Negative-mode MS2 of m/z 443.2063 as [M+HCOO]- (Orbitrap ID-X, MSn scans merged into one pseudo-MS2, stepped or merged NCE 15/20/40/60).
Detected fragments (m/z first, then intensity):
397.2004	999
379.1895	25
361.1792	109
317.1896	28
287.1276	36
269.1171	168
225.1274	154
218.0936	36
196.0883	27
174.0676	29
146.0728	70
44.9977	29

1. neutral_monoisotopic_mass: 398.2093
2. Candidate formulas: C17H33ClF2N4S (-0.4 ppm), C13H32ClN8O2P (+1.7 ppm), C24H30O5 (-3.1 ppm), C12H27F5N6O3 (+4.1 ppm); 38 CHNOPSFCl formulas within 5 ppm
3. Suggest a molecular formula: C24H30O5
4. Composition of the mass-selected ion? C25H31O7-
5. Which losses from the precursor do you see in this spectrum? CH2O2 (formic acid from the adduct) to 397.2004
6. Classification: Lipids and lipid-like molecules > Fatty Acyls > Fatty alcohols
7. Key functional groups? carboxylic acid; alcohol; benzene ring; alkyne
8. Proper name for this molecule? beraprost
9. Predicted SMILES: CC#CCC(C)C(O)C=CC1C(O)CC2Oc3c(CCCC(=O)O)cccc3C21
